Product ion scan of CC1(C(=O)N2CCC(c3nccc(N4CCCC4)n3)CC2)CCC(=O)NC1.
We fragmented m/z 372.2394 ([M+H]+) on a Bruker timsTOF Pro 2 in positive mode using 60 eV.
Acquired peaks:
moz: [69.070, 84.081, 112.076, 176.118, 188.119, 190.134, 201.126, 202.133, 214.134, 216.150, 231.161, 233.177]
RelativeIntensity: [5, 13, 31, 5, 9, 9, 6, 9, 6, 100, 24, 33]
ion: ["C5H9+", "C5H10N+", "C6H10NO+", "C10H14N3+", "C11H14N3+", "C11H16N3+", null, "C12H16N3+", "C13H16N3+", "C13H18N3+", "C13H19N4+", "C13H21N4+"]
CCS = 190.0
